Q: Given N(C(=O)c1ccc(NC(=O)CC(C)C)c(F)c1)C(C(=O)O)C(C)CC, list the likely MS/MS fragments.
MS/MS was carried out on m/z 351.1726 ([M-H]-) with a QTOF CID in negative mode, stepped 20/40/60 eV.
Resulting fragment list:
strong (>30%): 174.092 307.183 351.173
medium (5-30%): 131.038 158.061 194.099
weak (<5%): 118.030 287.176
